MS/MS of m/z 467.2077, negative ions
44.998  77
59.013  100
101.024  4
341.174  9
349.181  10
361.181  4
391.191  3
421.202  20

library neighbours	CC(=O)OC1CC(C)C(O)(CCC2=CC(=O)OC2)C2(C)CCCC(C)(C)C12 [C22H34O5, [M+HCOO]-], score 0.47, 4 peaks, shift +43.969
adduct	[M+HCOO]-
formula	C23H31FO6
name	Fludrocortisone acetate
smiles	CC(=O)OCC(=O)C1(O)CCC2C3CCC4=CC(=O)CCC4(C)C3(F)C(O)CC21C
instrument	Orbitrap ID-X
collision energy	20% (normalized)
